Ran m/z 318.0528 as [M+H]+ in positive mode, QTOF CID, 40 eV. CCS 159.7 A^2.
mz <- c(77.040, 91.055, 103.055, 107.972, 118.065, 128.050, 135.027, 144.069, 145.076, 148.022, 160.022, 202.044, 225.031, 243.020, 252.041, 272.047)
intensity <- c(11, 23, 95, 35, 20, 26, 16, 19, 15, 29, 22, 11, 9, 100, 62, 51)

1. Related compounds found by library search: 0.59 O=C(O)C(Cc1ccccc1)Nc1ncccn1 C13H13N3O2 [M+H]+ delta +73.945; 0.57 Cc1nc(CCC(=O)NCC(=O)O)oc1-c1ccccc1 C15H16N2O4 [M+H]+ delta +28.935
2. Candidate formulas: C12H10F3N3O2S (+3.0 ppm), C12H13F2N3OS2 (-4.1 ppm), C7H11ClF3N7S (+5.7 ppm); 75 CHNOPSFCl formulas within 10 ppm
3. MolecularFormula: C12H10F3N3O2S
4. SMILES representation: O=C(O)C(Cc1ccccc1)Nc1nc(C(F)(F)F)ns1
